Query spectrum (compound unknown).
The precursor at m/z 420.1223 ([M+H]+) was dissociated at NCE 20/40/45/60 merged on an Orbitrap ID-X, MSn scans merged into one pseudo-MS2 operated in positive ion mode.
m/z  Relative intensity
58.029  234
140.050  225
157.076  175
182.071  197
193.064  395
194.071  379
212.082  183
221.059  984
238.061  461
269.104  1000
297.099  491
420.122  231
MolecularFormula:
C22H18ClN5O2
Inferred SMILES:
CNC(=O)c1ccc(-c2cnc3cnc(C(=O)N(C)c4ccc(Cl)cc4)cn23)cc1
